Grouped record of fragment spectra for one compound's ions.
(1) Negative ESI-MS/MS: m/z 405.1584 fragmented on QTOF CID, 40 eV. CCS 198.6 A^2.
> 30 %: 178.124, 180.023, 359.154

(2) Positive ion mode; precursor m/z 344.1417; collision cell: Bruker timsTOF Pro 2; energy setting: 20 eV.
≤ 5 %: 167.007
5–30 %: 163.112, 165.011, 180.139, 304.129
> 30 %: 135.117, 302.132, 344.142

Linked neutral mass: 360.1602 from 405.1584 as [M+HCOO]-, 360.1610 from 344.1417 as [M+H-NH3]+
FORMULA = C20H25ClN2O2
FRAGMENTS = from the [M+H-NH3]+ precursor, 302.132 C18H21ClNO+; 180.139 C11H18NO+; 165.011 C9H6ClO+; 163.112 C11H15O+; 135.117 C10H15+
SMILES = NC(=O)CC(NC(=O)C12CC3CC(CC(C3)C1)C2)c1cccc(Cl)c1
NAME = (3R)-3-[(adamantan-1-yl)formamido]-3-(3-chlorophenyl)propanamide
